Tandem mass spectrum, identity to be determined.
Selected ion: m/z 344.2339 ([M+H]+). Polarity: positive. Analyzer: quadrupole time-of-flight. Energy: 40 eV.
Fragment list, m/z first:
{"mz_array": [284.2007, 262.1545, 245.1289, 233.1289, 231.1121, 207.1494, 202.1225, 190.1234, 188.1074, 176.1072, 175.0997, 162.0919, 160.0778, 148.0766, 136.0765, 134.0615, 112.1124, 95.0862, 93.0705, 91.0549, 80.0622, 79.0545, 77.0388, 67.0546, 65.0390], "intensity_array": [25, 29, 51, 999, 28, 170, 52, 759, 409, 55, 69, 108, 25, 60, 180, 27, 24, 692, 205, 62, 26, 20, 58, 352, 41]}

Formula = C20H29N3O2
Smiles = C1CC1C(NC(=O)NCC1CCN(c2cccc(OC)c2)C1)C1CC1
Name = 3-(dicyclopropylmethyl)-1-{[1-(3-methoxyphenyl)pyrrolidin-3-yl]methyl}urea
